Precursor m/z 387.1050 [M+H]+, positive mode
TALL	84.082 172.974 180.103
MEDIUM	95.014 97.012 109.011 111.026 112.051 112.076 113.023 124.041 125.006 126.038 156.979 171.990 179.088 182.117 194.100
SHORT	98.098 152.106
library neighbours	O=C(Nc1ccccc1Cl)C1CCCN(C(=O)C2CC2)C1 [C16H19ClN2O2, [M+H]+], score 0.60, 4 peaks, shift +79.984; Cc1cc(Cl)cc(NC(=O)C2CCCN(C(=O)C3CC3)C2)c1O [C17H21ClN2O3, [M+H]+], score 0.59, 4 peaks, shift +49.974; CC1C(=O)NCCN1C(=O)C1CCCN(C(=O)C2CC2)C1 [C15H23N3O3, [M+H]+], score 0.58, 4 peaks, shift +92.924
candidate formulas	C16H22N2O5S2 (+1.8 ppm), C25H11FN4 (+2.5 ppm), C11H22F3O9P (+6.1 ppm), C16H29Cl2O2PS (-6.7 ppm), C13H21Cl2F5N2O (+6.8 ppm); 178 CHNOPSFCl formulas within 10 ppm
formula	C16H22N2O5S2
smiles	O=C(O)C1CC1C(=O)NCCc1ccc(S(=O)(=O)N2CCCCC2)s1
instrument	Bruker timsTOF Pro 2
collision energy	40 eV
ccs	176.4
